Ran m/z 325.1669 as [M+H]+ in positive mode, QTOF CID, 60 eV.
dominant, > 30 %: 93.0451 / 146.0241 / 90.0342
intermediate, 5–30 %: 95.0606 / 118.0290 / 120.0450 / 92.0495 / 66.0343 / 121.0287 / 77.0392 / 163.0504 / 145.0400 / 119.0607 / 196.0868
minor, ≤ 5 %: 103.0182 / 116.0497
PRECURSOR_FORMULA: C18H21N4O2+
Any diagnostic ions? 77.0392 = phenyl
Assigned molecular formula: C18H20N4O2
Index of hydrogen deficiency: 11
SMILES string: Cc1nccc(C(=O)Nc2ccc(C(=O)NC3CCCC3)cc2)n1
